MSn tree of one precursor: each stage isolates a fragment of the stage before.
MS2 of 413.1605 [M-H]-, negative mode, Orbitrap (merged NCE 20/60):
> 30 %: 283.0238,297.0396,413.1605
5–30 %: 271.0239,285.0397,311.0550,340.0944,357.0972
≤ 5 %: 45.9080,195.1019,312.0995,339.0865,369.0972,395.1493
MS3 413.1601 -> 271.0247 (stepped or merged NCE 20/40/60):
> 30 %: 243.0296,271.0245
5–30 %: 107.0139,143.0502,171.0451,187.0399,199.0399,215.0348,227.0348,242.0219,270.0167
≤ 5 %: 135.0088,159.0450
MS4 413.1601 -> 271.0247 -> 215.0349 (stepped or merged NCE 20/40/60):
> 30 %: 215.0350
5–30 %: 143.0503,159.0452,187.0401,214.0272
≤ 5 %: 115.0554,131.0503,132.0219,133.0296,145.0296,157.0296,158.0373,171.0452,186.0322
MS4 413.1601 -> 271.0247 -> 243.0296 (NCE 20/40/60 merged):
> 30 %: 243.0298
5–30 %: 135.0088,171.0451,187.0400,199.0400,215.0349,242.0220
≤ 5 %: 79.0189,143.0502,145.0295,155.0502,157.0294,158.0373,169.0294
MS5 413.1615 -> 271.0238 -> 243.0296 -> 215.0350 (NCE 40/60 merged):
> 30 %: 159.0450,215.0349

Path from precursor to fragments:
C23H25O7- -(C9H18O)-> C14H7O6- -(C2O2)-> C12H7O4-
C23H25O7- -(C9H18O)-> C14H7O6- -(CO)-> C13H7O5- -(CO)-> C12H7O4-
1. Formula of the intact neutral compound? C23H26O7
2. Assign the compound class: Organoheterocyclic compounds / Benzopyrans
3. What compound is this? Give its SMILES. CC(C)=CCc1c(O)cc2oc3cc(O)c(O)c(CCC(C)(C)O)c3c(=O)c2c1O
4. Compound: Garcinone C
5. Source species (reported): Garcinia mangostana, Garcinia xipshuanbannaensis
